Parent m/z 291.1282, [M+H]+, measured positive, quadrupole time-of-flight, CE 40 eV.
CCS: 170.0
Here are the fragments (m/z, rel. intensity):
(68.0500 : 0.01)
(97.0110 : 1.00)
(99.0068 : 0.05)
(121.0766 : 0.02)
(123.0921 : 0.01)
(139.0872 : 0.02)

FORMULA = C14H18N4OS
SMILES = Cc1cnn(C2CN(CC(=O)NCc3cccs3)C2)c1
NAME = 2-[3-(4-methyl-1H-pyrazol-1-yl)azetidin-1-yl]-N-[(thiophen-2-yl)methyl]acetamide
